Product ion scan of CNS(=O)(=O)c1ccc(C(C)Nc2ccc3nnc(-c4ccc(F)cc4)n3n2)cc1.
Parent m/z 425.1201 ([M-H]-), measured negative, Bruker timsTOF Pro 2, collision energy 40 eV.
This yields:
High: 213.058 [C11H6FN4-]
Mid: 170.028 [C7H8NO2S-]	185.053	332.097 [C18H14N5S-]
Low: 93.996 [CH4NO2S-]	134.041	186.049
CCS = 190.6
